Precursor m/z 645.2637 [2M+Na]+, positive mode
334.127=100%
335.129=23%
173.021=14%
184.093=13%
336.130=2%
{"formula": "C15H21NO6", "groups": "amide, phenol, alcohol, methoxy, benzene ring", "smiles": "COc1cccc(C(=O)NCC2(OCCO)CCOC2)c1O", "name": "2-hydroxy-N-{[3-(2-hydroxyethoxy)oxolan-3-yl]methyl}-3-methoxybenzamide", "instrument": "Bruker timsTOF Pro 2", "collision_energy": "20/40/60 eV combined", "ccs": "250.1"}
